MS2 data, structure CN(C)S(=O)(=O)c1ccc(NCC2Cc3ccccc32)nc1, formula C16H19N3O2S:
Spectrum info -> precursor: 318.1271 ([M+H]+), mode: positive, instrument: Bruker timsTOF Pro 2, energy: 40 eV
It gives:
[117.0701, 100] [115.0545, 62] [91.0545, 28] [214.0647, 19] [210.1151, 14] [171.0223, 14] [209.1076, 9] [107.0602, 8] [123.0552, 8] [105.0699, 6] [227.1177, 6] [106.0527, 5]
